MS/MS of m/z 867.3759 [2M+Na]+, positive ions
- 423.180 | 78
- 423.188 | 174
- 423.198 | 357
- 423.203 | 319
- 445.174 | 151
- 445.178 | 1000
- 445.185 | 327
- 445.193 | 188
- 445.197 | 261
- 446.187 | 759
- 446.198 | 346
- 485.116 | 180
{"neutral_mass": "422.1930", "formula": "C21H25F3N4O2", "instrument": "Bruker timsTOF Pro 2", "collision_energy": "40 eV", "ccs": "274.3"}
